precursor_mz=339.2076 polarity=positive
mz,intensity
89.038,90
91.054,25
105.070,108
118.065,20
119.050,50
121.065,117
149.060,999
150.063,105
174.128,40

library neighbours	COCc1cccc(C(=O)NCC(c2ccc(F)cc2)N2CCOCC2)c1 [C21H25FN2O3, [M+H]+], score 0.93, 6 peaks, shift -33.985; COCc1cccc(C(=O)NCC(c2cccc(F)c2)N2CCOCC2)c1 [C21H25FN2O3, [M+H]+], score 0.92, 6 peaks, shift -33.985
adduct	[M+H]+
candidate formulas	C13H28ClFN6O (+1.8 ppm), C21H26N2O2 (+2.6 ppm), C16H27ClN6 (+5.2 ppm), C16H32FO4P (-5.6 ppm), C14H31N2O5P (+9.7 ppm); 30 CHNOPSFCl formulas within 10 ppm
formula	C21H26N2O2
fragments	174.128 C12H16N+, 149.060 C9H9O2+, 121.065 C8H9O+, 119.050 C8H7O+, 105.070 C8H9+, 89.038 C7H5+
diagnostic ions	91.054 = benzyl/tropylium
name	3-(methoxymethyl)-N-({2-[(pyrrolidin-1-yl)methyl]phenyl}methyl)benzamide
smiles	COCc1cccc(C(=O)NCc2ccccc2CN2CCCC2)c1
instrument	Bruker timsTOF Pro 2
collision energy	40 eV
ccs	185.9
